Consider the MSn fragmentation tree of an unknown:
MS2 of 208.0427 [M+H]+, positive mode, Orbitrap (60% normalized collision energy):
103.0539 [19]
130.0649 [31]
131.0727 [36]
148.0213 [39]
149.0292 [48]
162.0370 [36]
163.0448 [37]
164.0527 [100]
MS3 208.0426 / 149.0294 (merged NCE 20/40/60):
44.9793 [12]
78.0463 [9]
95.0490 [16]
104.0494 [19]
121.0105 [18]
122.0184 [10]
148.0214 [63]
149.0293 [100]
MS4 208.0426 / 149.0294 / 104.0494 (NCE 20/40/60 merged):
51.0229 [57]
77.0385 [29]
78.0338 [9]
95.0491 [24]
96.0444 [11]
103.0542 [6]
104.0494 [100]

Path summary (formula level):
C10H10NO2S+, minus C2H3O2 gives C8H7NS+, minus CHS gives C7H6N+
1. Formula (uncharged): C10H9NO2S
2. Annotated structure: Cc1ccnc2sc(C(=O)O)c(C)c12
